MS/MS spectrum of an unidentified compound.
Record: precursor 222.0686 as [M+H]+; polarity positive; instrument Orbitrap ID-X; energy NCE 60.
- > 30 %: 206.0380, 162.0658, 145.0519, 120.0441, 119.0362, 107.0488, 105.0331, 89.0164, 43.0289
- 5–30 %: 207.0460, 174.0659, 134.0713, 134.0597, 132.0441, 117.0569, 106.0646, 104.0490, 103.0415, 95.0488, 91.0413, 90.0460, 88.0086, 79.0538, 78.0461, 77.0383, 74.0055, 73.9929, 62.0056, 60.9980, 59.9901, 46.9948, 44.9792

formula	C10H11N3OS
rdbe	7
groups	methoxy, thioether, benzene ring
smiles	c1(OC)ccccc1-c1nc(SC)n[nH]1
